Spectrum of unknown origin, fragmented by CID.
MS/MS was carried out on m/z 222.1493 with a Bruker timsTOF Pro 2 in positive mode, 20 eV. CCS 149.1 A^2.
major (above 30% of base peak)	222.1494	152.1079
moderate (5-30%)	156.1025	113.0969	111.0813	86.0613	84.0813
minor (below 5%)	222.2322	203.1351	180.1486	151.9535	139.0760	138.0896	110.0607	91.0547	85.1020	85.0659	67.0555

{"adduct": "[M+H-CH3OH]+", "neutral_mass": "253.1678", "precursor_ion": "C13H20NO2+", "formula": "C14H23NO3", "groups": "amide, methoxy", "smiles": "C=C(C)C1OCCC1C(=O)NC1CCCC1OC"}
